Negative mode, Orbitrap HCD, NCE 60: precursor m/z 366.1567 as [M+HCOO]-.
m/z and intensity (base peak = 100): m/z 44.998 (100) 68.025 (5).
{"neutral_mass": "321.1590", "candidate_formulas": "C18H27NS2 (0.0 ppm), C10H20F5N5O (-0.9 ppm), C18H19N5O (-1.4 ppm), C15H25F2NO2S (+3.4 ppm); 11 CHNOPSFCl formulas within 5 ppm", "formula": "C18H19N5O", "precursor_ion": "C19H20N5O3-", "fragments": "68.025 C2H2N3-", "groups": "urea, benzene ring", "smiles": "O=C(NCCn1nccn1)NC(c1ccccc1)c1ccccc1"}
